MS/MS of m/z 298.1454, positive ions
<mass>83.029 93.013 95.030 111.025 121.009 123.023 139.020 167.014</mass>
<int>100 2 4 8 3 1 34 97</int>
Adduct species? [M+H]+
neutral_monoisotopic_mass: 297.1376
MolecularFormula: C15H20FNO4
Product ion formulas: 167.014 C8H4FO3+, 139.020 C7H4FO2+, 111.025 C6H4FO+
Candidate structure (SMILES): COC(CNC(=O)c1ccc(C(=O)O)cc1F)C(C)(C)C
Proposed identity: 3-fluoro-4-[(2-methoxy-3,3-dimethylbutyl)carbamoyl]benzoic acid
MS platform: Bruker timsTOF Pro 2
Which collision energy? 60 eV
Collision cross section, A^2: 168.9
